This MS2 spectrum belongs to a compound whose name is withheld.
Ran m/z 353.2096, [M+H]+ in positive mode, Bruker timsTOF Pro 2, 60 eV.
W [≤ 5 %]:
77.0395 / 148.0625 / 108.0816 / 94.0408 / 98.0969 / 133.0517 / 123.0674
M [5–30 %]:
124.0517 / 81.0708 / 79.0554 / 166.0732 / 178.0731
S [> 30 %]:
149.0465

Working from [M+H]+: M = 353.2096 - 1.0073 = 352.2023 Da.
10 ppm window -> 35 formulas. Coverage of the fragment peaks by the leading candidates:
C16H25FN6O2 +0.1 ppm, 100%
C19H24N6O +3.3 ppm, 100%
C18H28N2O5 +7.1 ppm, 100%
Spectrum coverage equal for C19H24N6O and C18H28N2O5. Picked C19H24N6O, +3.3 ppm, RDBE 11.
Consistent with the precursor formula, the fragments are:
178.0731 C7H8N5O+, loss of C12H17N
166.0732 C6H8N5O+, loss of C13H17N
149.0465 C6H5N4O+, loss of C13H20N2
81.0708 C6H9+, loss of C13H16N6O
79.0554 C6H7+, loss of C13H18N6O
Proposed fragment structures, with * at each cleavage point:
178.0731 *CNc1nc2c(cnn2C)c(=O)[nH]1
166.0732 *Nc1nc2c(cnn2C)c(=O)[nH]1
149.0465 *c1nc2c(cnn2C)c(=O)[nH]1
81.0708 *CC1(*)CCCC1
The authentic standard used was 1-methyl-6-[({1-[(2-methylphenyl)amino]cyclopentyl}methyl)amino]-1H,4H,5H-pyrazolo[3,4-d]pyrimidin-4-one, C19H24N6O, SMILES c1ccc(NC2(CNc3nc4c(cnn4C)c(=O)[nH]3)CCCC2)c(C)c1.
